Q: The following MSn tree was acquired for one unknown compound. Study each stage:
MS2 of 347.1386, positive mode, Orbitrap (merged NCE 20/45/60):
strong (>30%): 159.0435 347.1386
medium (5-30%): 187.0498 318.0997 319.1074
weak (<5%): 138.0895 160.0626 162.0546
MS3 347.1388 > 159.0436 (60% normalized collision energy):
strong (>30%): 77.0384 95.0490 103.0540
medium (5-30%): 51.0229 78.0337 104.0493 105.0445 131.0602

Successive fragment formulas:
C21H19N2O3+ -(C11H12N2O)-> C10H7O2+
Adduct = [M+H]+
Formula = C21H18N2O3
Smiles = CCOc1ccc(NC(=O)c2oc3ccccc3c2C)c2cccnc12
